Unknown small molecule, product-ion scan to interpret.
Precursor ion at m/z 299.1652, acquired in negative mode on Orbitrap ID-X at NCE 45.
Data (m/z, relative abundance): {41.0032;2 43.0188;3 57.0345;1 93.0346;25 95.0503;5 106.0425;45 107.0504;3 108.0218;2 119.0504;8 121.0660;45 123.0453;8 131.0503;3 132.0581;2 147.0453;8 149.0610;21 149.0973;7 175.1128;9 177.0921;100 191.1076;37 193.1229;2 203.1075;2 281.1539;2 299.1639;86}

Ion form [M-H]-; neutral M computed as 299.1652 + 1.0073 = 300.1725.
With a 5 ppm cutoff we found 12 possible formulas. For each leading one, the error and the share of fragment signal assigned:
C19H24O3 -0.2 ppm, 99%
C9H22F2N6O3 +1.1 ppm, 63%
C13H25N4O2P +3.2 ppm, 100%
C16H25FO4 -4.0 ppm, 95%
C12H21FN6O2 +4.9 ppm, 100%
Fragment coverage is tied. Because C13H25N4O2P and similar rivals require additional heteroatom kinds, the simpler C19H24O3 is chosen (-0.2 ppm; RDBE 8).
Going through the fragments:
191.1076 C12H15O2-, loss of C7H8O
177.0921 C11H13O2-, loss of C8H10O
175.1128 C12H15O-, loss of C7H8O2
149.0610 C9H9O2-, loss of C10H14O
121.0660 C8H9O-, loss of C11H14O2
106.0425 C7H6O-, loss of C12H17O2
93.0346 C6H5O-, loss of C13H18O2
Fragment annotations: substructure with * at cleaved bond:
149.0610 *C(O)CCc1ccc(O)cc1
Biosynthetic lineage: Shikimates and Phenylpropanoids; Diarylheptanoids; Linear diarylheptanoids
Which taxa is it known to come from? Parthenocissus tricuspidata, Acer maximowiczianum and 6 more
Thus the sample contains (+)-Centrolobol (C19H24O3), drawn as Oc1ccc(CCCCC(O)CCc2ccc(O)cc2)cc1.
